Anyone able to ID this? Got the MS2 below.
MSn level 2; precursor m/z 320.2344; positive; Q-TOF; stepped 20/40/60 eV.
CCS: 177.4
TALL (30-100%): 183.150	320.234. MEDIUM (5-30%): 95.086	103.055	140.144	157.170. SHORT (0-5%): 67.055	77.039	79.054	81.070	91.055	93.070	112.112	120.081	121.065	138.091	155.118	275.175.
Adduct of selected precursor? [M+H]+
From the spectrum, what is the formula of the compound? C18H29N3O2
Give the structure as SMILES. CN(C)CC1(CNC(=O)NC(CO)c2ccccc2)CCCC1
Molecule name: 3-({1-[(dimethylamino)methyl]cyclopentyl}methyl)-1-[(1S)-2-hydroxy-1-phenylethyl]urea
